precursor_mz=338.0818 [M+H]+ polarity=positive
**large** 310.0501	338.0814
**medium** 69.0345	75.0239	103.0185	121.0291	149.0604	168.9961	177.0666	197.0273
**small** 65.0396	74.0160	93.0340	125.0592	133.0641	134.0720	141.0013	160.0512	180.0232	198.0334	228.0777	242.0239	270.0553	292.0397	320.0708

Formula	C14H15N3O5S
Smiles	c1cc(S(=O)(=O)Nc2noc(C3CC3)n2)ccc1C(=O)OCC
Instrument	Bruker timsTOF Pro 2
Collision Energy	stepped 20/40/60 eV
Ccs	182.8
